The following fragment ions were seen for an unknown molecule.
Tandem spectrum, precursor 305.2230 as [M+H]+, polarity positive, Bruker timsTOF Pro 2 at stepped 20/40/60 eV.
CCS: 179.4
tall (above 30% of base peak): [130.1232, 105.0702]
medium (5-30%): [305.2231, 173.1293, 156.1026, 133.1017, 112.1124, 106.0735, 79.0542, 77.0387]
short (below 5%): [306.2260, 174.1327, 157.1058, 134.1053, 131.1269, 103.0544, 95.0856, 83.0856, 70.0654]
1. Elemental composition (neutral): C18H28N2O2
2. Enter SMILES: CCC(NC(=O)N1CCC(C)(CO)CC1)c1ccc(C)cc1
3. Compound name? 4-(hydroxymethyl)-4-methyl-N-[1-(4-methylphenyl)propyl]piperidine-1-carboxamide
